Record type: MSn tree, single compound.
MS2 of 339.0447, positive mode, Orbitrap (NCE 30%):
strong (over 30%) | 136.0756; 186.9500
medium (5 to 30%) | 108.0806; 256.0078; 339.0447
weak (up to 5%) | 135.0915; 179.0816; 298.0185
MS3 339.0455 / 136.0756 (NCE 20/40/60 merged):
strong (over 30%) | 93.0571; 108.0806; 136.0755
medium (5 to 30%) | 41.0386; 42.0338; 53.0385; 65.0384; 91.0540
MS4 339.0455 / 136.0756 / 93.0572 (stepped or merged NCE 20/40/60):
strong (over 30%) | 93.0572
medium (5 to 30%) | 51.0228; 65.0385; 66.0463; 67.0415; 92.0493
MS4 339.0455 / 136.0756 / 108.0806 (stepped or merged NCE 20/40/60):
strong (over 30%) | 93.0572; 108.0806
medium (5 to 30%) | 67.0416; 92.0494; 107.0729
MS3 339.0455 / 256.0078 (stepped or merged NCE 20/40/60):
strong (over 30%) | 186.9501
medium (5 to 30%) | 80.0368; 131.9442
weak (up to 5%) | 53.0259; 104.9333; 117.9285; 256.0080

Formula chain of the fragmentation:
C13H16BrN4O2+, minus C5H6BrN3O gives C8H10NO+, minus C2H3O gives C6H7N+
C13H16BrN4O2+, minus C5H6BrN3O gives C8H10NO+, minus CO gives C7H10N+
C13H16BrN4O2+, minus C4H5NO gives C9H11BrN3O+
{"adduct": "[M+H]+", "formula": "C13H15BrN4O2", "smiles": "Cc1cc(C2CCCN2C(=O)c2c(Br)cnn2C)on1", "name": "5-[1-(4-BROMO-1-METHYL-1H-PYRAZOLE-5-CARBONYL)PYRROLIDIN-2-YL]-3-METHYL-1,2-OXAZOLE"}
